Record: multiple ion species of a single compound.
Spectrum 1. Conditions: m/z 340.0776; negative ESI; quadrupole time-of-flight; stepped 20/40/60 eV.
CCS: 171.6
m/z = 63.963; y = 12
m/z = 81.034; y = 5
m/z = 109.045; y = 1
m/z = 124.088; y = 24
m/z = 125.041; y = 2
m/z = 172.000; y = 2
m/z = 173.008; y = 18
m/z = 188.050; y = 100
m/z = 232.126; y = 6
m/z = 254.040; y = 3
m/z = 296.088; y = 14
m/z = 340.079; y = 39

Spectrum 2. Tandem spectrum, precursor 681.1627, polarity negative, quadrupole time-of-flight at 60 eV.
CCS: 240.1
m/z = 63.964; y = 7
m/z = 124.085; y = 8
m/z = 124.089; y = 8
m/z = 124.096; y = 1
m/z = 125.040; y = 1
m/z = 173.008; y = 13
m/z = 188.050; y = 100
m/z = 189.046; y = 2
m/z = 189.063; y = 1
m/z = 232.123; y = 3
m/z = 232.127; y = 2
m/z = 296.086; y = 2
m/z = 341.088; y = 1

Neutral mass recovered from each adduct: 341.0849 from 340.0776 as [M-H]-; 341.0850 from 681.1627 as [2M-H]-.
{"formula": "C14H16FN3O4S", "fragments": "from the [M-H]- precursor, 296.088 C13H15FN3O2S-; 188.050 C6H10N3O2S-; 173.008 C7H6FO2S-; 124.088 C6H10N3-; 63.963 O2S-", "smiles": "CCCn1cc(NS(=O)(=O)c2cc(C(=O)O)cc(F)c2C)cn1", "name": "3-fluoro-4-methyl-5-[(1-propyl-1H-pyrazol-4-yl)sulfamoyl]benzoic acid"}
